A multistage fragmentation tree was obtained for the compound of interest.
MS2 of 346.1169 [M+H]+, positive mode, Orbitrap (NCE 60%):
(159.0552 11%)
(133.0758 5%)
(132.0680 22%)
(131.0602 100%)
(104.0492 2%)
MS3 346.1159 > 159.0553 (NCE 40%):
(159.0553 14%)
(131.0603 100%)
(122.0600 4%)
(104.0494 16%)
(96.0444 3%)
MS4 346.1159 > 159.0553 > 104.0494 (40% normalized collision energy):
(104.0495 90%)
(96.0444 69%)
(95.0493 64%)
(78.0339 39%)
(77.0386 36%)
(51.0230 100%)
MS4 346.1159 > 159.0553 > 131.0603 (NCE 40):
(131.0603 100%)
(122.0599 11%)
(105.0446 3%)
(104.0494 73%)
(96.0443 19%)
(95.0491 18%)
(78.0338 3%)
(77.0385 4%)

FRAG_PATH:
C18H15F3N3O+ -(C9H8F3N)-> C9H7N2O+ -(C2HNO)-> C7H6N+
C18H15F3N3O+ -(C9H8F3N)-> C9H7N2O+ -(CO)-> C8H7N2+
So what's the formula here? C18H14F3N3O
Please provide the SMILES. O=C(Cc1c[nH]c2ncccc12)N1CCc2c1cccc2C(F)(F)F
